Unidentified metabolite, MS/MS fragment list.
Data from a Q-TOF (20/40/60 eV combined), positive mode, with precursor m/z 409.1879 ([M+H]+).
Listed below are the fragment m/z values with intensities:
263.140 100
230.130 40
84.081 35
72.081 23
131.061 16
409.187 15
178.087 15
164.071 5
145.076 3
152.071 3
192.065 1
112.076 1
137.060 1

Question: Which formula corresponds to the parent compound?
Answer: C22H24N4O4
Question: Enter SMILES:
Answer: CCN(CC(=O)Nc1ccc2c(c1)OCCO2)C(C)C(=O)Nc1ccc(C#N)cc1
